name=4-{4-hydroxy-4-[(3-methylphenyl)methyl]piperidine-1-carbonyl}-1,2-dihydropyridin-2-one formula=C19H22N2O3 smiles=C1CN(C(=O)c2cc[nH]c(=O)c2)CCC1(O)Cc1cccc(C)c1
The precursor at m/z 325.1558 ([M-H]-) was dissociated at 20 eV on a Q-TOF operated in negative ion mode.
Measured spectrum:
Medium [5 to 30%]: 105.0713 [C8H9-] / 137.0352 [C6H5N2O2-]. Strong [over 30%]: 219.0778 [C11H11N2O3-] / 325.1567 [C19H21N2O3-].
CCS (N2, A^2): 188.9
